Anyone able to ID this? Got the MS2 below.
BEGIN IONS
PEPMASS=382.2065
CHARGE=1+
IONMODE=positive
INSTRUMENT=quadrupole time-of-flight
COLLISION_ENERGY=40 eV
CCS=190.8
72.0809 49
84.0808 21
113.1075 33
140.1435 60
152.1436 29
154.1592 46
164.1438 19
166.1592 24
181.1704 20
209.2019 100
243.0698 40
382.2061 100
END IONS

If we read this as [M+H]+, the neutral should be 382.2065 - 1.0073 = 381.1992 Da.
For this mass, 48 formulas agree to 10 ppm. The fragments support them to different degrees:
C15H26F3N5O3 +1.2 ppm, 100%
C21H27N5S +1.3 ppm, 100%
C20H29ClFN3O +2.4 ppm, 100%
C19H29FN3O2P +2.8 ppm, 100%
C13H31N7O2S2 +3.0 ppm, 100%
Tie-break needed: C20H29ClFN3O = C21H27N5S on fragment coverage. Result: C20H29ClFN3O (+2.4 ppm, RDBE 7).
Given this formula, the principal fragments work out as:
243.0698 C11H13ClFN2O+, loss of C9H17N
209.2019 C13H25N2+, loss of C7H5ClFNO
154.1592 C10H20N+, loss of C10H10ClFN2O
140.1435 C9H18N+, loss of C11H12ClFN2O
72.0809 C4H10N+, loss of C16H20ClFN2O
Fragments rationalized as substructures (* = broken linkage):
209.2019 *CN1CCCN(CC2CCCCC2)CC1
Confirmed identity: N-(5-chloro-2-fluorophenyl)-2-[4-(cyclohexylmethyl)-1,4-diazepan-1-yl]acetamide, C20H29ClFN3O, O=C(CN1CCCN(CC2CCCCC2)CC1)Nc1cc(Cl)ccc1F
